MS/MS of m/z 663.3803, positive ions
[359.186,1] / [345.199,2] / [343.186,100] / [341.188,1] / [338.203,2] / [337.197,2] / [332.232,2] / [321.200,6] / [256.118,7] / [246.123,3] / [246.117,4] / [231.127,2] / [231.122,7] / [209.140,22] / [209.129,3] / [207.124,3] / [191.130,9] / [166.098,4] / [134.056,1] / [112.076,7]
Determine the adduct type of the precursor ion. [2M+Na]+
Monoisotopic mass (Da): 320.1961
Formula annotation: C15H24N6O2
Fragment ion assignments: 343.186 C15H24N6NaO2+, 231.122 C10H16N4NaO+, 209.140 C10H17N4O+, 191.130 C10H15N4+, 112.076 C6H10NO+
Identify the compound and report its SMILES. N1(Cc2noc(C(C)C)n2)CCCC(O)(Cc2nncn2C)C1
Instrument: Bruker timsTOF Pro 2
Energy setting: 20/40/60 eV combined
Collision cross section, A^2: 244.4
